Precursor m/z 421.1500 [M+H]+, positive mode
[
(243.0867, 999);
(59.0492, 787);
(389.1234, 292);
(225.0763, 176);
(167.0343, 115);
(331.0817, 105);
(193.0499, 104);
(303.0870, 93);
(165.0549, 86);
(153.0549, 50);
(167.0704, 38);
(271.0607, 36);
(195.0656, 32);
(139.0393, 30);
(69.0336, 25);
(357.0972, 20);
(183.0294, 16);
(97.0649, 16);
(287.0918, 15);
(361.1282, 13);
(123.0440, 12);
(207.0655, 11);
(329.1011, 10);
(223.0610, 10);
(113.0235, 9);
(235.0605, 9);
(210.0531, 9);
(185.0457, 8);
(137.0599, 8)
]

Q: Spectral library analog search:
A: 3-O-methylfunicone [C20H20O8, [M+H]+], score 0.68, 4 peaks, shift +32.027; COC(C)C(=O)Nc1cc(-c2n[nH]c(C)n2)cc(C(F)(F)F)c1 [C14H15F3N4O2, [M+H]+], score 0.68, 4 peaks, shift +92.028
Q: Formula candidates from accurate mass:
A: C25H25ClN2S (+0.1 ppm), C21H24O9 (+1.6 ppm), C15H25F4N2O5P (-2.4 ppm), C18H21F5N4S (+4.8 ppm); 100 CHNOPSFCl formulas within 5 ppm
Q: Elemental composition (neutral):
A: C21H24O9
Q: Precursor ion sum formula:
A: C21H25O9+
Q: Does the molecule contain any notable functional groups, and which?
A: ester, ketone, methoxy, benzene ring
Q: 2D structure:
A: COC(=O)c1cc(OC)cc(OC)c1C(=O)c1coc(CC(C)OC)c(OC)c1=O
Q: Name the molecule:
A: methyl 3,5-dimethoxy-2-[5-methoxy-6-(2-methoxypropyl)-4-oxopyran-3-carbonyl]benzoate
Q: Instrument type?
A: Orbitrap ID-X
Q: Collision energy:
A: NCE 30
